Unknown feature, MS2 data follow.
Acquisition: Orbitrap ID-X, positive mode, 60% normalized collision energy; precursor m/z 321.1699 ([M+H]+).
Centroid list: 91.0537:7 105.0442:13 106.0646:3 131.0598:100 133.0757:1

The [M+H]+ assignment implies a neutral mass of 321.1699 - 1.0073 = 320.1626 Da.
15 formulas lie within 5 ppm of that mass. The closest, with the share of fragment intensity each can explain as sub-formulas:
C14H20F4N4 +0.7 ppm, 19%
C12H17FN10 +1.4 ppm, 100%
C19H20N4O -3.4 ppm, 100%
Coverage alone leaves C19H20N4O and C12H17FN10 tied. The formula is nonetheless C19H20N4O (-3.4 ppm, RDBE 12).
Candidate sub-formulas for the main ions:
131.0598 C8H7N2+, loss of C11H14N2O
105.0442 C6H5N2+, loss of C13H16N2O
91.0537 C7H7+, loss of C12H14N4O; benzyl/tropylium
Substructures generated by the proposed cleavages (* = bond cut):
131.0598 *Cc1cn2ccccc2n1
91.0537 *Cc1ccccc1
Assigned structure O=C1CN(Cc2cn3ccccc3n2)CCN1Cc1ccccc1; molecular formula C19H20N4O.
